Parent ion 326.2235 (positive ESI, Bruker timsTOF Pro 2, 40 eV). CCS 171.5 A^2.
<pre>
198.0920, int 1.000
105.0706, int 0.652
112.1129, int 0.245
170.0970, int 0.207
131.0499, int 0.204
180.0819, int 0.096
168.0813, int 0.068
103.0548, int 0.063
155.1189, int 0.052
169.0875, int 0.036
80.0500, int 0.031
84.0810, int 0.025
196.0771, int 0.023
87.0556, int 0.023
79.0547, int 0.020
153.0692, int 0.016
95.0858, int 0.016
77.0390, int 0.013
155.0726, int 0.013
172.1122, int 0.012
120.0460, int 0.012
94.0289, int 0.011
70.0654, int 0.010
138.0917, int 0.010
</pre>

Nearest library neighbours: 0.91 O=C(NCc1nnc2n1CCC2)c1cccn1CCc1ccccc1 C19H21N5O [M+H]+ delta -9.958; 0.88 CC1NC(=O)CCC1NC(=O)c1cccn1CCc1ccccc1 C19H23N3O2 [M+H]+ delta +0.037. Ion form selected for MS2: [M+H]+. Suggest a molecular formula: C20H27N3O. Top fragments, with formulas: 198.0920 C13H12NO+; 180.0819 C13H10N+; 170.0970 C12H12N+; 168.0813 C12H10N+; 155.1189 C8H15N2O+; 112.1129 C7H14N+; 105.0706 C8H9+; 103.0548 C8H7+. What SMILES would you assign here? CC(N)C1CCCN(C(=O)c2cccn2CCc2ccccc2)C1.
